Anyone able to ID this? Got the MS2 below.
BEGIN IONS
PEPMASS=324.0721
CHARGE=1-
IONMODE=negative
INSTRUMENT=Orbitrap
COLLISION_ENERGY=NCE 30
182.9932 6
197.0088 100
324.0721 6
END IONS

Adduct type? [M-H]-. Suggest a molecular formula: C12H15ClF3N3O2. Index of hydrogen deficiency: 5. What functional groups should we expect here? amide; pyrazole; trifluoromethyl; aryl chloride. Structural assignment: Cc1c(Cl)c(C(F)(F)F)nn1CC(=O)NCC1CCCO1. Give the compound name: 2-[4-chloro-5-methyl-3-(trifluoromethyl)-1H-pyrazol-1-yl]-N-(tetrahydro-2-furanylmethyl)acetamide.
